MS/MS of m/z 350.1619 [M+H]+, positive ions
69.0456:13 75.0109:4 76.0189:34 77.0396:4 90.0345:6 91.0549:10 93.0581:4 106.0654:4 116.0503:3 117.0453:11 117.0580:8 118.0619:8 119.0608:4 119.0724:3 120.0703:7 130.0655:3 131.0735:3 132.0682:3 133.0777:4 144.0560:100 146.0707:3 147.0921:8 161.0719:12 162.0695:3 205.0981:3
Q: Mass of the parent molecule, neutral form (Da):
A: 349.1539
Q: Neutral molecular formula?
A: C19H19N5O2
Q: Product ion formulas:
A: 161.0719 C9H9N2O+; 147.0921 C9H11N2+; 144.0560 C8H6N3+; 120.0703 C7H8N2+; 117.0580 C8H7N+; 117.0453 C7H5N2+; 76.0189 C5H2N+; 69.0456 C3H5N2+
Q: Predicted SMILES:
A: O=C(Nc1cccc(N2CCOCC2)c1)c1cc(-n2cccn2)ccn1
Q: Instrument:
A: Bruker timsTOF Pro 2
Q: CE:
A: 60 eV
Q: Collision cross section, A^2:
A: 193.7
